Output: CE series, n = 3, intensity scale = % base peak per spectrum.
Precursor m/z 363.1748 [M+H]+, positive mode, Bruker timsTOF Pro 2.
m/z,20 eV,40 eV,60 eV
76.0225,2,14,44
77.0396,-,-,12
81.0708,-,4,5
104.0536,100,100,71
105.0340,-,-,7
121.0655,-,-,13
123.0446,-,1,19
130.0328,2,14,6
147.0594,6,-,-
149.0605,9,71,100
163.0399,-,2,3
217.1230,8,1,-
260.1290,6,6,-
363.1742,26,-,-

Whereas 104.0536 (C4H10NS+) is the most intense fragment under gentle conditions, 149.0605 (C9H9O2+) prevails under harsh ones.
What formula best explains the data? C19H26N2O3S. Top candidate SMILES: O=C(NCC1(c2ccc3c(c2)OCCO3)CCCC1)N1CCSCC1.
